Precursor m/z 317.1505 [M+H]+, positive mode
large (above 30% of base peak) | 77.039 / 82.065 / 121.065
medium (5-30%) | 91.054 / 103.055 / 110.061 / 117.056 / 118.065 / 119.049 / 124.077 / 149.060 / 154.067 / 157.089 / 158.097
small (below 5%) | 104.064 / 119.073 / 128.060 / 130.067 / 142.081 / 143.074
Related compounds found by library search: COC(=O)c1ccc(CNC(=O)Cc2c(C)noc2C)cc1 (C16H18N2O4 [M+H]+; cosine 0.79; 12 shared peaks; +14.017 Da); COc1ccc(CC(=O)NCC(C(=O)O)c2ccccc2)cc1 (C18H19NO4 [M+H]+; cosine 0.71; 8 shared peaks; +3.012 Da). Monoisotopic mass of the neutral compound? 316.1423. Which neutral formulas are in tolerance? C12H23F3N2O2S (0.0 ppm), C18H16N6 (-1.3 ppm), C17H20N2O4 (+2.9 ppm), C7H22Cl2N10 (+8.3 ppm); 46 CHNOPSFCl formulas within 10 ppm. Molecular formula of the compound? C17H20N2O4. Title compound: 4-{[2-(3,5-dimethyl-1,2-oxazol-4-yl)propanamido]methyl}-2-methylbenzoic acid. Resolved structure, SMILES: Cc1cc(CNC(=O)C(C)c2c(C)noc2C)ccc1C(=O)O. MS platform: Bruker timsTOF Pro 2. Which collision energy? 60 eV. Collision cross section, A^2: 162.0.
